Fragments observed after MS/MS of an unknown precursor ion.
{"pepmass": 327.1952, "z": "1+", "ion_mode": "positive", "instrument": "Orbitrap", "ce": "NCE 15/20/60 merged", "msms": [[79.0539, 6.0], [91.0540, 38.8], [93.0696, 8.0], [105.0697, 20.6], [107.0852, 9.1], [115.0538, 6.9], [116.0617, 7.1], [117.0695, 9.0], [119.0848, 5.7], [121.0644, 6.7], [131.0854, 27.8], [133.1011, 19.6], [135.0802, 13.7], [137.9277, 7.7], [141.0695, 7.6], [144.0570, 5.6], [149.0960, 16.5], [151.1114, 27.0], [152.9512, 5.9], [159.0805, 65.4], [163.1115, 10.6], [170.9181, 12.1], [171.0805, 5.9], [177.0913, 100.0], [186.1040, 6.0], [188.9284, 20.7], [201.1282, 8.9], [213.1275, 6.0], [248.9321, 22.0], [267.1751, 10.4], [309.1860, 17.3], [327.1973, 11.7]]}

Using [M+H]+, the arithmetic 327.1952 - 1.0073 gives 326.1879 Da for M.
Formula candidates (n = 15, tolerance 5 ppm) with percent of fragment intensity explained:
C21H26O3 -0.8 ppm, 86%
C15H27N4O2P +2.3 ppm, 79%
C14H26N6OS -2.9 ppm, 82%
C14H23FN6O2 +3.9 ppm, 81%
C18H27FO4 -4.3 ppm, 67%
m/z 213.1275 cannot arise from C14H26N6OS, but from C21H26O3 it is readily C15H17O+.
The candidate C21H26O3 wins on explained fragment intensity; error -0.8 ppm, RDBE 9.
Assigned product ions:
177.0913 C11H13O2+, loss of C10H14O
159.0805 C11H11O+, loss of C10H16O2
151.1114 C10H15O+, loss of C11H12O2
131.0854 C10H11+, loss of C11H16O3
91.0540 C7H7+, loss of C14H20O3; benzyl/tropylium
So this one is Acitretin, C21H26O3, with SMILES c1(C=CC(C)=CC=CC(C)=CC(=O)O)c(C)cc(OC)c(C)c1C.
Name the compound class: Prenol lipids / Retinoids
